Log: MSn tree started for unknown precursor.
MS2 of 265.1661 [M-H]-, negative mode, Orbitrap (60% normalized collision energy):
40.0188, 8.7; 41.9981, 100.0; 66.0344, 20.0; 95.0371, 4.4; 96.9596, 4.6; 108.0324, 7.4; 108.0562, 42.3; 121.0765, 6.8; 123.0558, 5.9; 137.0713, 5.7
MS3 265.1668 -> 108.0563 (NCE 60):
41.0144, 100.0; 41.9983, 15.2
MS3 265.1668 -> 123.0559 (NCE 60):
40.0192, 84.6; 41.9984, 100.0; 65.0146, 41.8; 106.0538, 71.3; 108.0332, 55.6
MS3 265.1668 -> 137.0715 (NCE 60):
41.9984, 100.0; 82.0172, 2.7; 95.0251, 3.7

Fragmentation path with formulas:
C13H21N4O2- -(C8H15NO2)-> C5H6N3-
{"formula": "C13H22N4O2", "smiles": "CC(C)CC(O)CNC(=O)Cn1cc(C2CC2)nn1"}
